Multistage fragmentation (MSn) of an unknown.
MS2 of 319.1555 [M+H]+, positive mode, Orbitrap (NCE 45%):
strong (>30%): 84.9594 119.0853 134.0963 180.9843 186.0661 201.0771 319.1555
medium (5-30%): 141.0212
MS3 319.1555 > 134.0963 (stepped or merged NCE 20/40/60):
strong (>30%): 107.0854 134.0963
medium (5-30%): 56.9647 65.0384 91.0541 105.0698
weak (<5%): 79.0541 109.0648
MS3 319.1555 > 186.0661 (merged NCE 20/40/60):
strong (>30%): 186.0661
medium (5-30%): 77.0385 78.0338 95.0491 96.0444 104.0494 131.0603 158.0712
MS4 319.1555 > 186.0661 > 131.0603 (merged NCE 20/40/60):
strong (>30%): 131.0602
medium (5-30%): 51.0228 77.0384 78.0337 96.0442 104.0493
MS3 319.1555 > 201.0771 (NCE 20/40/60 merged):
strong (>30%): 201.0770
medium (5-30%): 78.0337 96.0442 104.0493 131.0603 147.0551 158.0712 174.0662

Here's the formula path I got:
C19H19N4O+ -(C10H7N3O)-> C9H12N+
C19H19N4O+ -(C9H11N)-> C10H8N3O+ -(C2HNO)-> C8H7N2+
C19H19N4O+ -(C9H10)-> C10H9N4O+
- Based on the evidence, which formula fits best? C19H18N4O
- Report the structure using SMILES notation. Cc1ccc(CNC(=O)c2ccc(-c3cncnc3)nc2)cc1C
- Compound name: N-[(3,4-DIMETHYLPHENYL)METHYL]-6-(PYRIMIDIN-5-YL)PYRIDINE-3-CARBOXAMIDE
